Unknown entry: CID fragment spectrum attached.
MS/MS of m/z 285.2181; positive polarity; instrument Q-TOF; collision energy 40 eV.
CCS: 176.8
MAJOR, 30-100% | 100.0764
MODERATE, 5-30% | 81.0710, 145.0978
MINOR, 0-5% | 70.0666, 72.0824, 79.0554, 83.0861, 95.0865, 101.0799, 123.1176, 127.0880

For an [M+H]+ ion, the uncharged species has mass 285.2181 - 1.0073 = 284.2108 Da.
Of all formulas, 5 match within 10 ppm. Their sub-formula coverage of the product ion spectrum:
C15H28N2O3 +2.9 ppm, 97%
C13H25FN6 -5.8 ppm, 89%
C8H25FN8O2 +8.4 ppm, 2%
C10H26F2N6O -9.8 ppm, 2%
The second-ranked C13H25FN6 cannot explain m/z 145.0978, whereas C15H28N2O3 assigns it as C6H13N2O2+.
Taking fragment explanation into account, C15H28N2O3 ranks highest (+2.9 ppm; RDBE 3).
Top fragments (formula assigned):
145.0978 C6H13N2O2+, loss of C9H16O
123.1176 C9H15+, loss of C6H14N2O3
100.0764 C5H10NO+, loss of C10H19NO2; methylene-morpholinium
81.0710 C6H9+, loss of C9H20N2O3
79.0554 C6H7+, loss of C9H22N2O3
70.0666 C4H8N+, loss of C11H21NO3
Portions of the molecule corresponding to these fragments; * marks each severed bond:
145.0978 *NC(=O)C1CN(C)CCO1
123.1176 *CC(*)(C)C1CCCCC1
100.0764 *C1CN(C)CCO1
81.0710 *C1CCCCC1
Taken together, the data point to CN1CCOC(C(=O)NC(C)(CO)C2CCCCC2)C1 (C15H28N2O3).
